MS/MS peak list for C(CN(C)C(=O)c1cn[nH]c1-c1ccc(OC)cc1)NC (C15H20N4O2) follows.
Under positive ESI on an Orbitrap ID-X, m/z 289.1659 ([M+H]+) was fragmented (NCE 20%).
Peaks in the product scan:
**> 30 %** 258.1237 [C14H16N3O2+]
**5–30 %** 89.1071 [C4H13N2+],201.0657 [C11H9N2O2+]
**≤ 5 %** 188.0817 [C10H10N3O+],289.1648 [C15H21N4O2+]
